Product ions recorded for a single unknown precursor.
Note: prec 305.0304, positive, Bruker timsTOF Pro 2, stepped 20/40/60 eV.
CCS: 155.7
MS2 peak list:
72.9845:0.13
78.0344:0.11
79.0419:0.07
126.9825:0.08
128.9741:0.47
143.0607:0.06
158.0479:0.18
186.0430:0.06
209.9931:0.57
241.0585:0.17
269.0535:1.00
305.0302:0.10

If [M+H]+ is correct, the neutral compound is 305.0304 - 1.0073 = 304.0231 Da.
formula_candidates=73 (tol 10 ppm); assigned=C12H8ClF3N2O2; error=+1.6 ppm; rdbe=8
Fragments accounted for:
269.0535 C12H8F3N2O2+, loss of hydrogen chloride (ClH)
241.0585 C11H8F3N2O+, loss of CHClO
209.9931 C7H4ClF3NO+, loss of C5H5NO
158.0479 C9H6N2O+, loss of C3H3ClF3O
128.9741 C5H2ClO2+, loss of C7H7F3N2
Our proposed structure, O=C(c1ccc(Cl)o1)N(CC(F)(F)F)c1ccccn1, matches the formula C12H8ClF3N2O2.
